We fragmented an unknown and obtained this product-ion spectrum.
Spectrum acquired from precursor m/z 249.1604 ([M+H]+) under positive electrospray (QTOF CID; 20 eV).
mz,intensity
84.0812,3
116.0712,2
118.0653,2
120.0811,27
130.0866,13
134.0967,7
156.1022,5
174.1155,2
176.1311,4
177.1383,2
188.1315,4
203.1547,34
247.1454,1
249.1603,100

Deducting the [M+H]+ adduct from the precursor gives 249.1604 - 1.0073 = 248.1531 Da.
Of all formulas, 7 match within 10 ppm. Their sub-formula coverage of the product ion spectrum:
C7H20N8S -0.2 ppm, 4%
C11H21FN2O3 -2.0 ppm, 23%
C14H20N2O2 +2.6 ppm, 97%
C7H17FN8O +8.8 ppm, 46%
No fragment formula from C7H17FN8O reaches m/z 203.1547, yet C14H20N2O2 explains it as C13H19N2+.
The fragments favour C14H20N2O2 (+2.6 ppm; RDBE 6).
Main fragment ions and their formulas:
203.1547 C13H19N2+, loss of formic acid (or H2O + CO) (CH2O2)
156.1022 C8H14NO2+, loss of C6H7N
134.0967 C9H12N+, loss of C5H9NO2
130.0866 C6H12NO2+, loss of C8H9N
120.0811 C8H10N+, loss of C6H11NO2
Fragmentation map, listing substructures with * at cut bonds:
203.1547 *C(C)N1CCN(c2ccccc2)C(C)C1
156.1022 *CCN(CC(*)C)C(C)C(=O)O
The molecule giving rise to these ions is CC(C(=O)O)N1CCN(c2ccccc2)C(C)C1 (C14H20N2O2).
A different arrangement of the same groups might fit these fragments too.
